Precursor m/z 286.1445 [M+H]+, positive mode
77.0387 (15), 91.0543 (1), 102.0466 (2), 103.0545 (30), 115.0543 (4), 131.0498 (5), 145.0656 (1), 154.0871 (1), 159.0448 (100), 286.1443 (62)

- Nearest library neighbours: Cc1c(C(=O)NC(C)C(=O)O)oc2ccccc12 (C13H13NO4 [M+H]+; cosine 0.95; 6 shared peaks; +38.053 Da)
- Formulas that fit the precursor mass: C11H25Cl2N3O (-0.9 ppm), C14H20FNO4 (-1.4 ppm), C8H21FN5O3P (+2.2 ppm), C17H19NO3 (+2.6 ppm); 23 CHNOPSFCl formulas within 10 ppm
- Molecular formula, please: C17H19NO3
- Functional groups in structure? amide; benzene ring; piperidine; furan
- Deduced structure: Cc1c(C(=O)N2CCCC3COCC32)oc2ccccc12
- MS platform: Bruker timsTOF Pro 2
- Energy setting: stepped 20/40/60 eV
- CCS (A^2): 164.2
